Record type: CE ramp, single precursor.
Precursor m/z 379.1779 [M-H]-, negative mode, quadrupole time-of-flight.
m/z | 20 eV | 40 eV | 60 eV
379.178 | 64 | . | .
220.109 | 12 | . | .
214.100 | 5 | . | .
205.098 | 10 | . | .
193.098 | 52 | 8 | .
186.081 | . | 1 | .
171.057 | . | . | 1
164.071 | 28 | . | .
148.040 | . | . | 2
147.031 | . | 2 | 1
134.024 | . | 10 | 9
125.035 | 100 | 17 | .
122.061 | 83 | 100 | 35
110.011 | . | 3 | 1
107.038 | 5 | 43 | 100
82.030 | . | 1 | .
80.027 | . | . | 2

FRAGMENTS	193.098 C10H13N2O2-, 164.071 C9H10NO2-, 122.061 C7H8NO-
FORMULA	C21H24N4O3
NAME	2-({[3-(4-ethylphenyl)-1,2,4-oxadiazol-5-yl]methyl}(methyl)amino)-N-(3-methoxyphenyl)acetamide
SMILES	CCc1ccc(-c2noc(CN(C)CC(=O)Nc3cccc(OC)c3)n2)cc1
